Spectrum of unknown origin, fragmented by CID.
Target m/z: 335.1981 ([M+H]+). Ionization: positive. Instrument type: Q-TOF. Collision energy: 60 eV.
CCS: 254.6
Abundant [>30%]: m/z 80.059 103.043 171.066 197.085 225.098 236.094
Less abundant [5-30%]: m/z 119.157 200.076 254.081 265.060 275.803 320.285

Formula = C19H22N6
Smiles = c1ccc(-c2cc(N3CCC(N4CCCC4)C3)n3ncnc3n2)cc1
